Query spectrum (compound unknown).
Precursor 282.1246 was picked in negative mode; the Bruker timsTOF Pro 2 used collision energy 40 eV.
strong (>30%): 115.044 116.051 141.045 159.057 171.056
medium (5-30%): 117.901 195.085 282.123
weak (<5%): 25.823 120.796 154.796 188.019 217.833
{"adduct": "[M-H]-", "formula": "C16H17N3O2", "name": "N-[2-(3,5-dimethyl-1,2-oxazol-4-yl)ethyl]-1H-indole-4-carboxamide", "smiles": "Cc1noc(C)c1CCNC(=O)c1cccc2[nH]ccc12"}
